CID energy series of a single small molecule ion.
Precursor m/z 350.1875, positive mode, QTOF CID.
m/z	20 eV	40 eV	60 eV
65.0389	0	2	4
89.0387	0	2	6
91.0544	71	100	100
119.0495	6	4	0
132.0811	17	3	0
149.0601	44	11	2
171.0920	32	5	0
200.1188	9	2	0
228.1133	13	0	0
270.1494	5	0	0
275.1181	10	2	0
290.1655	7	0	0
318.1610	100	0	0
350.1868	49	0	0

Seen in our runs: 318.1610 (C20H20N3O+) tops the low-energy scan, 91.0544 (C7H7+) tops the high-energy scan.
{"adduct": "[M+H]+", "fragments": "318.1610 C20H20N3O+, 275.1181 C18H15N2O+, 228.1133 C13H14N3O+, 171.0920 C11H11N2+, 149.0601 C9H9O2+, 132.0811 C9H10N+, 91.0544 C7H7+", "formula": "C21H23N3O2", "smiles": "COCc1ccc(C(=O)N(C)Cc2cnn(Cc3ccccc3)c2)cc1", "name": "N-[(1-benzyl-1H-pyrazol-4-yl)methyl]-4-(methoxymethyl)-N-methylbenzamide"}
